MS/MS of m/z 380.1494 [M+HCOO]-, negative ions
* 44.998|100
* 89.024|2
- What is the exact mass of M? 335.1513
- What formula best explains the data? C16H22ClN5O
- Which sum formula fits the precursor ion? C17H23ClN5O3-
- How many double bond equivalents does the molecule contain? 8
- Candidate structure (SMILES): CC(NCC1(c2ccc(Cl)cc2)CCOCC1)c1nnnn1C
- MS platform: Orbitrap ID-X
- Which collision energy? NCE 15/20/60 merged
